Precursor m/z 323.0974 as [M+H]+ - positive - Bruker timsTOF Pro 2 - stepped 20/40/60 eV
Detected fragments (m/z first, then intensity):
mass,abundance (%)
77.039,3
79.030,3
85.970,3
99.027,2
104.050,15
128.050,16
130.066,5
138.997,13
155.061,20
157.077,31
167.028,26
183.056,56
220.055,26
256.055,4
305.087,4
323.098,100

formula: C17H14N4OS
groups: amide, benzene ring, thiazole, pyrimidine
smiles: O=C(Nc1nc(C2CC2)cs1)c1cnc(-c2ccccc2)nc1
name: N-(4-cyclopropyl-1,3-thiazol-2-yl)-2-phenylpyrimidine-5-carboxamide
